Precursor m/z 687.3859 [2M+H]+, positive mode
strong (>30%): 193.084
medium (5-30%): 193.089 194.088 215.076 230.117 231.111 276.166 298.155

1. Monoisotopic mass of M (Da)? 343.1896
2. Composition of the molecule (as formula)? C19H25N3O3
3. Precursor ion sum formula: C38H51N6O6+
4. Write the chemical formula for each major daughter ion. 298.155 C17H20N3O2+, 230.117 C14H16NO2+
5. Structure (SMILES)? CCOCc1cc(C(=O)N2CCCC(n3ccnc3)C2)ccc1OC
6. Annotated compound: 1-[3-(ethoxymethyl)-4-methoxybenzoyl]-3-(1H-imidazol-1-yl)piperidine
7. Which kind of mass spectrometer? Bruker timsTOF Pro 2
8. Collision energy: 60 eV
